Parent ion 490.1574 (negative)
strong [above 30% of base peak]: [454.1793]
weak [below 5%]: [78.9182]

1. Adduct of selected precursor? [M+Cl]-
2. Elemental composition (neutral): C24H29N3O4S
3. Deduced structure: COc1ccc(C2CC(c3cccc(NS(C)(=O)=O)c3)=NN2C(=O)C2CCCCC2)cc1
4. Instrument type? Orbitrap ID-X
5. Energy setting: NCE 20
